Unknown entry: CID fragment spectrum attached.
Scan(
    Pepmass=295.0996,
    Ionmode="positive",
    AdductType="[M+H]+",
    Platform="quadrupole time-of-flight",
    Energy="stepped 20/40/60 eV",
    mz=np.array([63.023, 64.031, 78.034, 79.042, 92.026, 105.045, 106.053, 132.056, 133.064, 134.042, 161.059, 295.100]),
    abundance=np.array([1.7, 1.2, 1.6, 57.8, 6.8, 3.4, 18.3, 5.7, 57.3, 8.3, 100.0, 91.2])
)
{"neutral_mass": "294.0917", "precursor_ion": "C16H12FN4O+", "fragments": "161.059 C8H7N3O+, 134.042 C8H5FN+, 132.056 C7H6N3+", "formula": "C16H11FN4O", "rdbe": "13", "groups": "nitrile, benzene ring, aryl fluoride", "smiles": "N#Cc1ccc(COc2cccc(-n3cncn3)c2)c(F)c1"}
